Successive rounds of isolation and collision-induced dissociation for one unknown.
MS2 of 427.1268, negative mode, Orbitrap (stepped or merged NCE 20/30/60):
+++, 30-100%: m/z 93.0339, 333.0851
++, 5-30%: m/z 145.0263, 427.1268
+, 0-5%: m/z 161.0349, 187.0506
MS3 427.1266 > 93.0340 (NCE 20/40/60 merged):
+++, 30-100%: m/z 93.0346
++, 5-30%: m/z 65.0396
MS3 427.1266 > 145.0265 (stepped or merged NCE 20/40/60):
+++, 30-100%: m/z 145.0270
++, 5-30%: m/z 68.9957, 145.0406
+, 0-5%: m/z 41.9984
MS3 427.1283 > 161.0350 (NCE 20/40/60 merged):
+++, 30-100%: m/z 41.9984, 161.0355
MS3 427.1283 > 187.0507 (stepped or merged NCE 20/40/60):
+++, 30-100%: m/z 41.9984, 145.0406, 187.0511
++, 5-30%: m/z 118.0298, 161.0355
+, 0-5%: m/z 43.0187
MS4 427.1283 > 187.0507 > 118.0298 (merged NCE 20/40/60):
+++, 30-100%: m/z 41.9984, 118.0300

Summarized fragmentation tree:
C23H18F3N2O3- -(C17H13F3N2O2)-> C6H5O-
C23H18F3N2O3- -(C16H14N2O3)-> C7H4F3-
C23H18F3N2O3- -(C15H13F3O)-> C8H5N2O2-
C23H18F3N2O3- -(C13H11F3O)-> C10H7N2O2- -(C3H3NO)-> C7H4NO-
- Ion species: [M-H]-
- Anyone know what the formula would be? C23H19F3N2O3
- What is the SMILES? O=C(NCCOc1ccccc1)c1ccccc1NC(=O)c1ccccc1C(F)(F)F
